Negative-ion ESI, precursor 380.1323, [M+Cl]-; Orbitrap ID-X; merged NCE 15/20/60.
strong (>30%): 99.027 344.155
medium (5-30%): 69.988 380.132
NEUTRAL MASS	345.1623
FORMULA	C17H23N5OS
PRECURSOR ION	C17H23ClN5OS-
SMILES	CCCc1nnsc1C(=O)NCC1CCN(c2ccncc2)CC1
